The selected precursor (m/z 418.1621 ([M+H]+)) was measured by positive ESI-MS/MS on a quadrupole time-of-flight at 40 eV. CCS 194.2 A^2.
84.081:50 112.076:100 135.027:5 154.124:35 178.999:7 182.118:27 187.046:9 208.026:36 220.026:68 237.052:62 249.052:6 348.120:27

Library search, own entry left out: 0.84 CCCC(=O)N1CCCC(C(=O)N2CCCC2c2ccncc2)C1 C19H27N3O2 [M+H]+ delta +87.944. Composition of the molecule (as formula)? C21H27N3O2S2. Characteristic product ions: 84.081 = tetrahydropyridinium (piperidine type). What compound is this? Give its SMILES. CCCC(=O)N1CCCC(C(=O)N2CCc3sc(-c4csc(C)n4)cc3C2)C1. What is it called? 1-{3-[2-(2-methyl-1,3-thiazol-4-yl)-4H,5H,6H,7H-thieno[3,2-c]pyridine-5-carbonyl]piperidin-1-yl}butan-1-one.
